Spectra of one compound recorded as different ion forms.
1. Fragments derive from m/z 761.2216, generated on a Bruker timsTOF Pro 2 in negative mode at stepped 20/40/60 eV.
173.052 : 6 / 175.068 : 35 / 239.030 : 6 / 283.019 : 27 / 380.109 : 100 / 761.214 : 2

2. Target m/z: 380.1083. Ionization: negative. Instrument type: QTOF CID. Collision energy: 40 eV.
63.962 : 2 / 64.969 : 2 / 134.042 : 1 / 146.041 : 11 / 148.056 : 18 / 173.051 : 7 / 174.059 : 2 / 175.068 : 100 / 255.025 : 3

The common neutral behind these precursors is 381.1144 from 761.2216 as [2M-H]-; 381.1156 from 380.1083 as [M-H]-.
formula: C17H20FN3O4S
fragments: from the [M-H]- precursor, 175.068 C10H8FN2-; 173.051 C10H6FN2-; 148.056 C9H7FN-
smiles: O=C(O)C(Cc1c[nH]c2cc(F)ccc12)NS(=O)(=O)N1CC2CCC1C2
name: 2-({2-azabicyclo[2.2.1]heptane-2-sulfonyl}amino)-3-(6-fluoro-1H-indol-3-yl)propanoic acid
